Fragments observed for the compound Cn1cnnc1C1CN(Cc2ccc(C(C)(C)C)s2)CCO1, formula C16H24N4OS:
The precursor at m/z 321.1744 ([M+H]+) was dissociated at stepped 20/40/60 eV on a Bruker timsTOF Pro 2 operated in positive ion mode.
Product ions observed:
m/z 91.055 2, 105.070 3, 119.086 6, 123.027 16 (C7H7S+), 138.050 34 (C8H10S+), 153.074 100 (C9H13S+), 181.109 2 (C8H13N4O+), 321.175 8 (C16H25N4OS+)
CCS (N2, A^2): 177.2
